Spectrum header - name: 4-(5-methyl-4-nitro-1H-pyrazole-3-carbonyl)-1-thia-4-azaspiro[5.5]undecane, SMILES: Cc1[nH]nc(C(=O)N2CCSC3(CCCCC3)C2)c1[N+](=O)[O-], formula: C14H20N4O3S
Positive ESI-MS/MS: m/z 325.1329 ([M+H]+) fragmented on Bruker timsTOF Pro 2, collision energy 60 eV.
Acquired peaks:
65.0391; I=8 "C5H5+" / 67.0547; I=66 "C5H7+" / 77.0389; I=24 / 79.0556; I=4 "C6H7+" / 80.0621; I=5 "C6H8+" / 91.0542; I=25 "C7H7+" / 93.0703; I=35 "C7H9+" / 95.0857; I=100 "C7H11+" / 110.0352; I=8 "C4H4N3O+" / 153.0406; I=3 "C5H5N4O2+" / 154.0250; I=49 "C5H4N3O3+"
Collision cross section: 173.4
